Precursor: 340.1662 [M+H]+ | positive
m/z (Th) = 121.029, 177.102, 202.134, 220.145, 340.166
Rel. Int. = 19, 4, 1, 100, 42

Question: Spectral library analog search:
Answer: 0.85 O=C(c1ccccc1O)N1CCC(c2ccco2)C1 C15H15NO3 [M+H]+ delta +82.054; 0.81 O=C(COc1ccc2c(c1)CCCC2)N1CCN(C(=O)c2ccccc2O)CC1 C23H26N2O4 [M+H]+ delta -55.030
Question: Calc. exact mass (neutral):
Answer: 339.1583
Question: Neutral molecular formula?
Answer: C19H21N3O3
Question: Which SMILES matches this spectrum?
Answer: CCc1ccnc(C(=O)N2CCN(C(=O)c3ccc(O)cc3)CC2)c1
Question: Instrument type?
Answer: Bruker timsTOF Pro 2
Question: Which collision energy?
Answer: 20 eV
Question: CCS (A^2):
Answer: 181.1
